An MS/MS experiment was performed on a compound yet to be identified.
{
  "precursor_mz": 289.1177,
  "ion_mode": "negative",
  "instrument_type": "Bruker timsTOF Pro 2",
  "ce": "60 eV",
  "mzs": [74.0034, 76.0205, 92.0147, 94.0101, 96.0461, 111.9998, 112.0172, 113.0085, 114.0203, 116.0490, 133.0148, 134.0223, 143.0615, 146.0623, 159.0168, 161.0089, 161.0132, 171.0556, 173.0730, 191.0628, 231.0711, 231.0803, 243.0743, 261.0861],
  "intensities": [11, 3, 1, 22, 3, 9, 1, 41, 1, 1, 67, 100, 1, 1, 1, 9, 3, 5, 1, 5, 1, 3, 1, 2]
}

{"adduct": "[M-H]-", "formula": "C13H17F3N2O2", "rdbe": "5", "groups": "amide; alcohol; trifluoromethyl", "smiles": "O=C(NCC1(CCO)CCC1)c1ccc(C(F)(F)F)[nH]1"}
